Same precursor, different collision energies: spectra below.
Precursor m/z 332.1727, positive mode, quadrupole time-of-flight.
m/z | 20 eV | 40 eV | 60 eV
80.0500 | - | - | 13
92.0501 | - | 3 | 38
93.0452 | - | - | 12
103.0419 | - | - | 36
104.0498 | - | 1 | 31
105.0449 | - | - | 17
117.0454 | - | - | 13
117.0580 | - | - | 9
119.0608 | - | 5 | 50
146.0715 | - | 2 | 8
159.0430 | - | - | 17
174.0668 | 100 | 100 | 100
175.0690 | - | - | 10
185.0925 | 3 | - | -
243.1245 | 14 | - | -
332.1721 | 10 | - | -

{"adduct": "[M+H]+", "fragments": "243.1245 C13H15N4O+, 174.0668 C9H8N3O+, 117.0454 C7H5N2+, 93.0452 C5H5N2+, 80.0500 C5H6N+", "formula": "C16H21N5O3", "smiles": "CN(C)C(=O)OC1CCN(C(=O)c2cnn(C)c2-n2cccc2)C1"}
